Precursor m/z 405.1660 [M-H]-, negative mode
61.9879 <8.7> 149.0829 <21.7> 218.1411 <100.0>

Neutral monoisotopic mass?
406.1729
Which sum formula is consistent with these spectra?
C19H21F3N6O
Formula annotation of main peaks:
218.1411 C11H16N5-; 149.0829 C7H9N4-
Compound:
4-{3-METHYL-2H,3H-IMIDAZO[1,2-C]PYRIMIDIN-7-YL}-N-[4-(TRIFLUOROMETHYL)PHENYL]PIPERAZINE-1-CARBOXAMIDE
Structure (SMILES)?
CC1CN=C2C=C(N3CCN(C(=O)Nc4ccc(C(F)(F)F)cc4)CC3)N=CN21
MS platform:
Orbitrap ID-X
Which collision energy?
45% (normalized)
